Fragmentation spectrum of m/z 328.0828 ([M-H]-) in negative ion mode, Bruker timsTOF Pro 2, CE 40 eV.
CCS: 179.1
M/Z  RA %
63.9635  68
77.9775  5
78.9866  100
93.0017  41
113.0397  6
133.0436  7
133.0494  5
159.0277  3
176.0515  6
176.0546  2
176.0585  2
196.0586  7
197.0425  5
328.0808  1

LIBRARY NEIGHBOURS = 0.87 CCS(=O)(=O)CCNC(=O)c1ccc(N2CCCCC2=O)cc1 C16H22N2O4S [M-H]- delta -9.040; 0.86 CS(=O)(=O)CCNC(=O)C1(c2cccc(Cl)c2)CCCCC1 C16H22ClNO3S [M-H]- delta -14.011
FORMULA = C15H17F2NO3S
FRAGMENTS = 196.0586 C10H8F2NO-; 176.0515 C10H7FNO-; 113.0397 C9H5-; 93.0017 C2H5O2S-; 78.9866 CH3O2S-; 77.9775 CH2O2S-; 63.9635 O2S-
GROUPS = amide; sulfone; benzene ring; aryl fluoride
SMILES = O=C(NC1CCCS(=O)(=O)C1)C1CC1c1cccc(F)c1F
